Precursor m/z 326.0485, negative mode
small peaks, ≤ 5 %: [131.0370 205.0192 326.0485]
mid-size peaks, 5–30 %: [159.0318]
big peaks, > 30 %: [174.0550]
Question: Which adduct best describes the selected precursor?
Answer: [M-H]-
Question: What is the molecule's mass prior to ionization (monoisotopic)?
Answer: 327.0565
Question: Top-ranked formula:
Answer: C17H13NO4S
Question: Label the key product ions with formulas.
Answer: 174.0550 C10H8NO2-; 159.0318 C9H5NO2-; 131.0370 C8H5NO-
Question: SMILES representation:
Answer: Cn1c(=O)c(Sc2ccccc2C(=O)O)c(O)c2ccccc21
Question: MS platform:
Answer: Orbitrap ID-X
Question: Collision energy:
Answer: stepped or merged NCE 20/30/60
